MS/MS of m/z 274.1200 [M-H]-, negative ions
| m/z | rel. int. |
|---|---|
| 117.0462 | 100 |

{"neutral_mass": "275.1270", "candidate_formulas": "C14H17N3O3 (+1.0 ppm), C10H21F3NO2P (+3.9 ppm), C9H17F4N3O2 (+5.8 ppm), C14H20ClF2N (+7.4 ppm); 17 CHNOPSFCl formulas within 10 ppm", "formula": "C14H17N3O3", "name": "4-({imidazo[1,2-a]pyridin-6-yl}formamido)-4-methylpentanoic acid", "smiles": "CC(C)(CCC(=O)O)NC(=O)c1ccc2nccn2c1", "instrument": "Bruker timsTOF Pro 2", "collision_energy": "40 eV", "ccs": "165.8"}
